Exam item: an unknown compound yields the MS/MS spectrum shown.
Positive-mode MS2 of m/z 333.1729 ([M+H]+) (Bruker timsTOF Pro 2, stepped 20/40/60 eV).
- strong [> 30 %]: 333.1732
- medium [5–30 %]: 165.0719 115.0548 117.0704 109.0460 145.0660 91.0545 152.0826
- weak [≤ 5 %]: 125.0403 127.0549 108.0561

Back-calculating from [M+H]+, 333.1729 - 1.0073 yields a neutral mass of 332.1656 Da.
At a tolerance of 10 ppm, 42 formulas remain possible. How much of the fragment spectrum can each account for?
C10H21FN10S +0.3 ppm, 98%
C18H25N2O2P +0.8 ppm, 90%
C17H21FN4O2 +2.3 ppm, 100%
C20H20N4O +5.8 ppm, 90%
C10H18F2N10O +7.0 ppm, 100%
NOTE: C17H21FN4O2 and C10H18F2N10O tie on coverage -> reporting C17H21FN4O2 (+2.3 ppm, RDBE 9)
What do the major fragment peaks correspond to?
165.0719 C10H10FO+, loss of C7H12N4O
125.0403 C7H6FO+, loss of C10H16N4O
117.0704 C9H9+, loss of C8H13FN4O2
115.0548 C9H7+, loss of C8H15FN4O2
109.0460 C7H6F+, loss of C10H16N4O2; fluorobenzyl
91.0545 C7H7+, loss of C10H15FN4O2; benzyl/tropylium
Substructures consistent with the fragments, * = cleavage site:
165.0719 *Cc1cccc(OC2CC2)c1F
125.0403 *Cc1cccc(O*)c1F
109.0460 *Cc1cccc(*)c1F
Formula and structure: C17H21FN4O2; N(Cc1cccc(OC2CC2)c1F)CC1CCC(c2ncn[nH]2)O1
